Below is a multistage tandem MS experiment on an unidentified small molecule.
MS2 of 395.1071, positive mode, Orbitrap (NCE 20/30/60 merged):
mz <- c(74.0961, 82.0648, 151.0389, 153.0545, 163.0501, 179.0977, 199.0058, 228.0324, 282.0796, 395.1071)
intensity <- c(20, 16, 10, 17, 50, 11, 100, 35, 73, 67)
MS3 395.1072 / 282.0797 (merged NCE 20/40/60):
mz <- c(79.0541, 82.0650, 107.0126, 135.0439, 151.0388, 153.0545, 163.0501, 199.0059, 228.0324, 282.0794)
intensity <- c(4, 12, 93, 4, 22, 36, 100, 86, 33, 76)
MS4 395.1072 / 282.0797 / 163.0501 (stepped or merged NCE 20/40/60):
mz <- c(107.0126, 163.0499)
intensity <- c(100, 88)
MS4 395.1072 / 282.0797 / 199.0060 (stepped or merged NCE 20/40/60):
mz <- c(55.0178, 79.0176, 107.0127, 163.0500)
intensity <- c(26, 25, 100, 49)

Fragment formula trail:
C18H20FN2O5S+, minus C5H4FNO gives C13H16NO4S+, minus C5H9N gives C8H7O4S+
Adduct: [M+H]+
Formula: C18H19FN2O5S
Smiles: O=S(=O)(c1ccc2c(c1)OCCO2)N1CCC(COc2ccc(F)cn2)C1
